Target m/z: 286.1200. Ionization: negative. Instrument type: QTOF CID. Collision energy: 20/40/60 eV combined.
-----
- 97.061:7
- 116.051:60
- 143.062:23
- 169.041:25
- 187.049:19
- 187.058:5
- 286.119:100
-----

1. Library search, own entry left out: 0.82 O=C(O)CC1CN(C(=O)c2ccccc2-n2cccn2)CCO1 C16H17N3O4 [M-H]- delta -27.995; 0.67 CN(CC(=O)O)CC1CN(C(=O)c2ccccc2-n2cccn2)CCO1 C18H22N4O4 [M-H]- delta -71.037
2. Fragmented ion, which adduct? [M-H]-
3. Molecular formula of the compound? C15H17N3O3
4. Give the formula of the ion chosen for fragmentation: C15H16N3O3-
5. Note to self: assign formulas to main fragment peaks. 169.041 C10H5N2O-, 143.062 C9H7N2-, 116.051 C8H6N-
6. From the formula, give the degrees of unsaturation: 9
7. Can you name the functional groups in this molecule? amide; alcohol; benzene ring; morpholine; pyrazole
8. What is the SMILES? c1[nH]ncc1-c1ccccc1C(=O)N1CCOC(CO)C1
